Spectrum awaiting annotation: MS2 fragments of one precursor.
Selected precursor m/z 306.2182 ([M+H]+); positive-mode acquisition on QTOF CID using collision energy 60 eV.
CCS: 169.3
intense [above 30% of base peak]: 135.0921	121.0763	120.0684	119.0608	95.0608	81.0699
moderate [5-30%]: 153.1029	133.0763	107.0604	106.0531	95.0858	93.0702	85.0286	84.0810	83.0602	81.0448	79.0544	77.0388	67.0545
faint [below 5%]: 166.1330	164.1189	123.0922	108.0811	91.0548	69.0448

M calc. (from [M+H]+): 306.2182 - 1.0073 = 305.2109 Da
With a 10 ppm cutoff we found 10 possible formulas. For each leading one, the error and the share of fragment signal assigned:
C10H27N9S -0.3 ppm, 38%
C17H27N3O2 +2.0 ppm, 97%
C10H24FN9O +7.0 ppm, 46%
C12H25F2N7 -9.9 ppm, 44%
C15H26F3N3 +10.0 ppm, 38%
C17H27N3O2 is favoured by the fragmentation data (+2.0 ppm; RDBE 6).
Peak-by-peak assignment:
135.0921 C8H11N2+, loss of C9H17NO2
121.0763 C7H9N2+, loss of C10H19NO2
120.0684 C7H8N2+, loss of C10H20NO2
119.0608 C7H7N2+, loss of C10H21NO2
95.0858 C7H11+, loss of C10H17N3O2
95.0608 C5H7N2+, loss of C12H21NO2
81.0699 C6H9+, loss of C11H19N3O2
Cleavage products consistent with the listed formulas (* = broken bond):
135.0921 *CC1CCc2nccn2C1
121.0763 *C1CCc2nccn2C1
120.0684 *C1CCc2nccn2C1
119.0608 *C1CCc2nccn2C1
Structure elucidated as CC1CCC(CCC(=O)N(C)CC2CCc3nccn3C2)O1; its formula is C17H27N3O2.
